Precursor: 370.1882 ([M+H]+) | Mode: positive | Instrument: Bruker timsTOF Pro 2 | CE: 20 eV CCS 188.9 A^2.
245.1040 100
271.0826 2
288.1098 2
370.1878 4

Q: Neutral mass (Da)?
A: 369.1801
Q: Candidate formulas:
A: C12H29ClN7O2P (+0.1 ppm), C19H23N5O3 (+2.3 ppm), C16H27ClF3N3O (+3.9 ppm), C9H24ClF4N9 (+8.1 ppm); 50 CHNOPSFCl formulas within 10 ppm
Q: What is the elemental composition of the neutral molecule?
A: C19H23N5O3
Q: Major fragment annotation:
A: 245.1040 C12H13N4O2+
Q: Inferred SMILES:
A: CC1CCCC1NC(=O)N1CCN(c2oc(-c3ccco3)nc2C#N)CC1
Q: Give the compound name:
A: 4-[4-cyano-2-(furan-2-yl)-1,3-oxazol-5-yl]-N-(2-methylcyclopentyl)piperazine-1-carboxamide
